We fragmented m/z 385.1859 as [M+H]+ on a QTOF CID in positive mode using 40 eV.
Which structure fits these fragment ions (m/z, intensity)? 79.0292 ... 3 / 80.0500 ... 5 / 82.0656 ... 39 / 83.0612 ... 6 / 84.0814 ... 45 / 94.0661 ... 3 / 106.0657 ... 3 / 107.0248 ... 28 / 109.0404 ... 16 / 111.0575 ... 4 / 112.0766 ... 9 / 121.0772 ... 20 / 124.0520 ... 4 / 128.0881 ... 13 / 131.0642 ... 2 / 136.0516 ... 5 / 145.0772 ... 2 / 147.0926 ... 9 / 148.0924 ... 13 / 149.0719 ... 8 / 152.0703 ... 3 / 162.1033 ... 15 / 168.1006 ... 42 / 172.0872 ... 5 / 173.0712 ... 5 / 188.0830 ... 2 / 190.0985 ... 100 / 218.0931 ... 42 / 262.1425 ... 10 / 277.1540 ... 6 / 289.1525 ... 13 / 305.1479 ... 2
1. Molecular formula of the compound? C18H23F3N4O2
2. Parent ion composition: C18H24F3N4O2+
3. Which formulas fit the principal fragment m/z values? 218.0931 C11H12N3O2+; 168.1006 C7H13F3N+; 128.0881 C7H11FN+; 84.0814 C5H10N+; 82.0656 C5H8N+
4. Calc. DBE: 8
5. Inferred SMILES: Cc1nc(C#N)c(N2CCC(C(=O)N3CCC(C(F)(F)F)C3(C)C)CC2)o1
